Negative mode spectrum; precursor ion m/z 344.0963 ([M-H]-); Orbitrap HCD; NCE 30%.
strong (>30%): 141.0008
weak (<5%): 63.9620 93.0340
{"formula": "C18H19NO4S", "smiles": "CC(=O)c1cccc(NC(=O)CCCS(=O)(=O)c2ccccc2)c1"}
